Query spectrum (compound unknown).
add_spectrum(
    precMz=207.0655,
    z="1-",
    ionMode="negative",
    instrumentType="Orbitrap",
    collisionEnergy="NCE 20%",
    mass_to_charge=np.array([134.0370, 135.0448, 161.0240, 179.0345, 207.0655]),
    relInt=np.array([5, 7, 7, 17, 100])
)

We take [M-H]-, so the intact neutral weighs 207.0655 + 1.0073 = 208.0728 Da.
Considering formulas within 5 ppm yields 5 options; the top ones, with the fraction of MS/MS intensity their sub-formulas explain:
C5H13N4O3P +1.2 ppm, 52%
C9H14F2OS -2.7 ppm, 67%
C12H13FS +2.8 ppm, 0%
C11H12O4 -3.8 ppm, 100%
C9H14F2OS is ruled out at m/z 135.0448, a fragment that C11H12O4 explains as C8H7O2-.
Given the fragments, C11H12O4 is the most plausible formula (-3.8 ppm; RDBE 6).
Major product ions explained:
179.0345 C9H7O4-, loss of ethylene (C2H4); caffeate
161.0240 C9H5O3-, loss of ethanol (C2H6O)
135.0448 C8H7O2-, loss of C3H4O2
134.0370 C8H6O2-, loss of C3H5O2
Each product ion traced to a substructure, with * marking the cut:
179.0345 *OC(=O)C=Cc1ccc(O)c(O)c1
161.0240 *C(=O)C=Cc1ccc(O)c(O)c1
135.0448 *C=Cc1ccc(O)c(O)c1
134.0370 *C=Cc1ccc(O)c(O)c1
State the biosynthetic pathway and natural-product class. Shikimates and Phenylpropanoids; Phenylpropanoids (C6-C3)
Answer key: Ethyl caffeate (C11H12O4); SMILES CCOC(=O)C=Cc1ccc(O)c(O)c1
